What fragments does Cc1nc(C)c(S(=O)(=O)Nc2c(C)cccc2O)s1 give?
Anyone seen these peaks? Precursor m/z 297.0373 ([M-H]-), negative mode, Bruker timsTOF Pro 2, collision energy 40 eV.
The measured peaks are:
**HIGH, >30%** 70.995,112.022
**MID, 5-30%** 175.985
Collision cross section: 169.7
